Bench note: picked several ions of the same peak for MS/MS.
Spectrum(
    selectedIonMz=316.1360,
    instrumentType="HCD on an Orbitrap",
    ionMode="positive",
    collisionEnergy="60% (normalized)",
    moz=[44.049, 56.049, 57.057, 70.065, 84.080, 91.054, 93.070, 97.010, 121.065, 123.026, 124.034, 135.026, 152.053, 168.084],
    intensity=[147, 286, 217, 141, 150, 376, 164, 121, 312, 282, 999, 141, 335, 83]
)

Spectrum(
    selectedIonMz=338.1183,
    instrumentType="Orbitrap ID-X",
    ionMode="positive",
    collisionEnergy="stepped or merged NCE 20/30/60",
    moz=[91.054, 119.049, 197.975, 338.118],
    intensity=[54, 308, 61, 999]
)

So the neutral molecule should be 315.1287 from 316.1360 as [M+H]+; 315.1291 from 338.1183 as [M+Na]+.
formula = C18H21NO2S
fragments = from the [M+H]+ precursor, 152.053 C8H10NS+, 124.034 C7H8S+, 121.065 C8H9O+, 91.054 C7H7+, 56.049 C3H6N+
smiles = C(=O)(COc1ccccc1C)N1CCC(c2ccsc2)CC1
